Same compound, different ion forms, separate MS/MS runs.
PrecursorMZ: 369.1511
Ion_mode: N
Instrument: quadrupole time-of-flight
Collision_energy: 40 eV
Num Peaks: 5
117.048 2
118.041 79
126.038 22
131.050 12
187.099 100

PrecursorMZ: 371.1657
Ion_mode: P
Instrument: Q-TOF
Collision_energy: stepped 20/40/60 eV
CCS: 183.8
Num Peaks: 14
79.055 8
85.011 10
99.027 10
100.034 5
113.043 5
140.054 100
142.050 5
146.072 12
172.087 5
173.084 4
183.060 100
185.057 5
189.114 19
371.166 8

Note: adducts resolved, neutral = 370.1584 from 369.1511 as [M-H]-; 370.1584 from 371.1657 as [M+H]+.
What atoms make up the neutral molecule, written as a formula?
C18H22N6OS
Determine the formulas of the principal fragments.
from the [M-H]- precursor, 187.099 C10H11N4-; 126.038 C6H8NS-; 118.041 C6H4N3-
Assigned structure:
CC(C)c1csc(CNC(=O)N2CCN(c3ccc(C#N)cn3)CC2)n1
